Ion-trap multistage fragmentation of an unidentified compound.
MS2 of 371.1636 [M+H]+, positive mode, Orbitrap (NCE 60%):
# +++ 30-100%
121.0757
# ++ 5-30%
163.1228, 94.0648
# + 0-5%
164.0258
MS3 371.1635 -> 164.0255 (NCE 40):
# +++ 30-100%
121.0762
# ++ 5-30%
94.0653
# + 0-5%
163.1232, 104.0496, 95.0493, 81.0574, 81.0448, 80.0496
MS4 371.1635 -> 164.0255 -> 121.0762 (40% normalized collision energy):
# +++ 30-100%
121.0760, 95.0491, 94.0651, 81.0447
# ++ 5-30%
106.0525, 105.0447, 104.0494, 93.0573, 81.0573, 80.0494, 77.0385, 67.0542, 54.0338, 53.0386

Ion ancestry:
C20H24ClN4O+ -(C11H17N3O)-> C9H7ClN+
Question: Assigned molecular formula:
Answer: C20H23ClN4O
Question: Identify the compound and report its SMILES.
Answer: CC(C)n1cc2c(n1)C(NC(=O)Cc1c[nH]c3cccc(Cl)c13)CCC2
